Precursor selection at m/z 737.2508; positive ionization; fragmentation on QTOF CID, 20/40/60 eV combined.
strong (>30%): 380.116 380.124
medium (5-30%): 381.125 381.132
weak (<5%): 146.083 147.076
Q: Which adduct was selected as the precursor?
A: [2M+Na]+
Q: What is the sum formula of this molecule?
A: C16H18F3N3O3
Q: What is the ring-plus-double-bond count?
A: 8
Q: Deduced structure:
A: CC(C)c1cc(NC(=O)COc2ccccc2OCC(F)(F)F)[nH]n1
